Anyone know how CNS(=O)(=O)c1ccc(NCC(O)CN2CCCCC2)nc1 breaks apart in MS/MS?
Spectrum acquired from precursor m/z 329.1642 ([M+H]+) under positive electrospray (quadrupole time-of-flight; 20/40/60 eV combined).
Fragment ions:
98.097 = 46 "C6H12N+" | 106.052 = 10 "C6H6N2+" | 124.112 = 13 "C8H14N+" | 132.068 = 8 | 133.076 = 9 "C8H9N2+" | 142.123 = 8 "C8H16NO+" | 150.079 = 12 "C8H10N2O+" | 200.049 = 41 "C7H10N3O2S+" | 226.065 = 10 "C9H12N3O2S+" | 244.075 = 100 "C9H14N3O3S+" | 311.154 = 7 "C14H23N4O2S+" | 329.165 = 99 "C14H25N4O3S+"
